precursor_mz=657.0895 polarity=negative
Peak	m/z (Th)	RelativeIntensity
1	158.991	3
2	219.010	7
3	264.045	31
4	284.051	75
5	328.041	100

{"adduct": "[2M-H]-", "formula": "C12H12FN3O5S", "smiles": "O=C(O)c1ccc(S(=O)(=O)Nc2cnn(CCO)c2)c(F)c1", "name": "3-fluoro-4-{[1-(2-hydroxyethyl)-1H-pyrazol-4-yl]sulfamoyl}benzoic acid", "instrument": "Bruker timsTOF Pro 2", "collision_energy": "40 eV", "ccs": "228.4"}
